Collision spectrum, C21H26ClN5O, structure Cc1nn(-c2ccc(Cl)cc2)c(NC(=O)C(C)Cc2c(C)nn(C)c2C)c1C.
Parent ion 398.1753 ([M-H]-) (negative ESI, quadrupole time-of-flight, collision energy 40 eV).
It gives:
126.996	5
136.052	14
211.074	5
220.064	43
258.080	14
260.059	17
398.175	100
CCS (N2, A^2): 205.1
